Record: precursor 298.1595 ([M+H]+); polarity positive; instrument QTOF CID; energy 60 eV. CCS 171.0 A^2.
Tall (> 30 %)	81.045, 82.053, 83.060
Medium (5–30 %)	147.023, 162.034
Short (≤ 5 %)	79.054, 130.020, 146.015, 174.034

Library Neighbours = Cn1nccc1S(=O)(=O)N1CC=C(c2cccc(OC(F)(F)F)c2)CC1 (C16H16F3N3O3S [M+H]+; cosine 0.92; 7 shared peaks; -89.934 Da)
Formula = C14H23N3O2S
Fragments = 83.060 C4H7N2+; 82.053 C4H6N2+; 81.045 C4H5N2+
Smiles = CC(C)C1N(S(=O)(=O)c2cn(C)cn2)CC12CCCC2
